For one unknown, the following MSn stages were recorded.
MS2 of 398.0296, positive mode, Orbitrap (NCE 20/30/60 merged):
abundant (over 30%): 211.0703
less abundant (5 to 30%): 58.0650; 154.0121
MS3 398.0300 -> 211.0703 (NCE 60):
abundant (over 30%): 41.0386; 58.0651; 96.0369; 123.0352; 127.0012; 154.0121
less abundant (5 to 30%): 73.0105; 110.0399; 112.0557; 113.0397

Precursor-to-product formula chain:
C17H15Cl2FN3OS+ -(C7H3Cl2NO)-> C10H12FN2S+
The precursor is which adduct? [M+H]+. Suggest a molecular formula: C17H14Cl2FN3OS. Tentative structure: CC1CN(C(=O)Nc2ccc(Cl)c(Cl)c2)C(=Nc2ccc(F)cc2)S1. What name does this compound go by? JR-AB2-011.
